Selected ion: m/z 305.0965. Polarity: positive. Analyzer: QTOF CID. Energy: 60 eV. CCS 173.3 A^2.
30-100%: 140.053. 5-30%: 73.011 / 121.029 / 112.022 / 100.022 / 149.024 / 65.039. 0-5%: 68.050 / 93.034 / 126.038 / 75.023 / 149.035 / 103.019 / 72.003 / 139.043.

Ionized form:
[M+H]+
Molecular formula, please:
C15H16N2O3S
Resolved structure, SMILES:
Cc1csc(C(C)CNC(=O)c2ccc(C(=O)O)cc2)n1
